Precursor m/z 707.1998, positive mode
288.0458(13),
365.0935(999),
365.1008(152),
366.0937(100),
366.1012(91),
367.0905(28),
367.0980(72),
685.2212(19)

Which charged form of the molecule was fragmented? [2M+Na]+
What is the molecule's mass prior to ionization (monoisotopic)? 342.1038
Formula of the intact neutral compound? C18H18N2O3S
Which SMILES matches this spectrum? c1(NC(=O)c2cc3c(s2)CCCCC3)ccc2c(c1)NC(=O)CO2
State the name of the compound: N-(3-oxo-3,4-dihydro-2H-1,4-benzoxazin-6-yl)-4H,5H,6H,7H,8H-cyclohepta[b]thiophene-2-carboxamide
Which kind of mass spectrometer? Bruker timsTOF Pro 2
CE: 20 eV
CCS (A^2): 267.1
